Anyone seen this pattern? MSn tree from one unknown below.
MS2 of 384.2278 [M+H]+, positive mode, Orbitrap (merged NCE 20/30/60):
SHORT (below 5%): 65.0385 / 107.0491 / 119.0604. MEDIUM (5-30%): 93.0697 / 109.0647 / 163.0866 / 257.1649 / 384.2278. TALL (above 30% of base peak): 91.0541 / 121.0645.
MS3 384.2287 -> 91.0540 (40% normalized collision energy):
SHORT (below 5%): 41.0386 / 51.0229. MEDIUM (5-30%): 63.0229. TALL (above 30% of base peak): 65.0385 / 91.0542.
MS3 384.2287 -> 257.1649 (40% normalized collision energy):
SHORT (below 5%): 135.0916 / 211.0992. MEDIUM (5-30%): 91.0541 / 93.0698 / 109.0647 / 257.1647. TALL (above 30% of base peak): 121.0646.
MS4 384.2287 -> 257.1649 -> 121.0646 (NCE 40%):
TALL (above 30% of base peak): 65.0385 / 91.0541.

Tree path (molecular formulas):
C22H30N3O3+ -(C15H23N3O3)-> C7H7+
formula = C22H29N3O3
smiles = COc1ccccc1CN(CC1CCCO1)C(=O)c1c2c(nn1C)CCCC2
